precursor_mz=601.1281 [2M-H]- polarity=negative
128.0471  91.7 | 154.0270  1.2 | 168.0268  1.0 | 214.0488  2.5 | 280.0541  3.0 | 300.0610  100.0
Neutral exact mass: 301.0674. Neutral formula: C12H10F3N3O3. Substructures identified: amide; benzene ring; aryl fluoride. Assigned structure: CC(NC(=O)Cc1cc(F)c(F)cc1F)c1noc(O)n1. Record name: N-[1-(5-hydroxy-1,2,4-oxadiazol-3-yl)ethyl]-2-(2,4,5-trifluorophenyl)acetamide. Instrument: Bruker timsTOF Pro 2. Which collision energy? 40 eV. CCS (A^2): 223.2.
